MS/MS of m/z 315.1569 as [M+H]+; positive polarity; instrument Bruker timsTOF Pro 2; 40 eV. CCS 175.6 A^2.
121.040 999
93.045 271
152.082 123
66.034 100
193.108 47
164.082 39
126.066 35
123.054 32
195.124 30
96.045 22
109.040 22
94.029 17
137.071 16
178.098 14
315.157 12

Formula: C15H18N6O2
Rdbe: 10
Smiles: COc1ccnc(N2CCN(C(=O)c3cncnc3C)CC2)n1
